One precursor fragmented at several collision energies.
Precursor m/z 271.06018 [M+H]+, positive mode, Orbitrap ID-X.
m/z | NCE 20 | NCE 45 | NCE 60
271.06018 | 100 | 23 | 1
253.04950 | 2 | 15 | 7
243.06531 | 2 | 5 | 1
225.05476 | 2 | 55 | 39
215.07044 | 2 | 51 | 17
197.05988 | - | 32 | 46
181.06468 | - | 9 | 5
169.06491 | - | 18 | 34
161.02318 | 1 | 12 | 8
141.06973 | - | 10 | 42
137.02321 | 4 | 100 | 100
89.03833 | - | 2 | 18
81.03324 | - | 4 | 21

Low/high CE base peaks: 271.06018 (C15H11O5+) / 137.02321 (C7H5O3+).
Which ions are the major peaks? 253.04950 C15H9O4+, 225.05476 C14H9O3+, 215.07044 C13H11O3+, 197.05988 C13H9O2+, 161.02318 C9H5O3+, 137.02321 C7H5O3+, 89.03833 C7H5+, 81.03324 C5H5O+
Composition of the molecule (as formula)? C15H10O5
Which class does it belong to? Phenylpropanoids and polyketides > Aurone flavonoids
Which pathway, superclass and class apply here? Shikimates and Phenylpropanoids > Flavonoids
Structure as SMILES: O=C1C(=Cc2ccc(O)c(O)c2)Oc2cc(O)ccc21
Title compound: Sulfuretin
Known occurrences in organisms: Toxicodendron vernicifluum, Dalbergia odorifera, Astragalus microcephalus and others
